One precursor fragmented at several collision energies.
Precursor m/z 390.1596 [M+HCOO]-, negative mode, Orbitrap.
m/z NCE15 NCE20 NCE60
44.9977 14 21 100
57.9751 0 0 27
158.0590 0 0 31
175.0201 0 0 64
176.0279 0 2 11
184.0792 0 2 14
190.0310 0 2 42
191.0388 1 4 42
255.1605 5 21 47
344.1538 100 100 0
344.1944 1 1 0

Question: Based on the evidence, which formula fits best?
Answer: C17H23N5OS
Question: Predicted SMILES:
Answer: CC1CCCCC1NC(=O)CSc1nnc(-c2ccccc2)n1N
